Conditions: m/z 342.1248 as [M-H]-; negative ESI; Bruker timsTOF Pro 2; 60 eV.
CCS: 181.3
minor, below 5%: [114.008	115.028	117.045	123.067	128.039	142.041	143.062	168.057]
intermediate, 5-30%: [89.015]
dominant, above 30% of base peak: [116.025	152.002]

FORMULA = C16H18ClN7
SMILES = CNc1cc(N2CCCC2CNc2ncc(C#N)cc2Cl)ncn1
